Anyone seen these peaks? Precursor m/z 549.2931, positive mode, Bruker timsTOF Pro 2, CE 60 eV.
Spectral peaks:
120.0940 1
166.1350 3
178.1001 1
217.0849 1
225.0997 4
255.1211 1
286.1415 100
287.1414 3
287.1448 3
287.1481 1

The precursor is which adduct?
[2M+Na]+
Identify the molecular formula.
C15H21NO3
Write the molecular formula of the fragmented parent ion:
C30H42N2NaO6+
Assign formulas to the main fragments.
286.1415 C15H21NNaO3+
Note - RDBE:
6
Output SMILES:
COCc1ccc(C(=O)N2CC3CCCCC3C2)o1
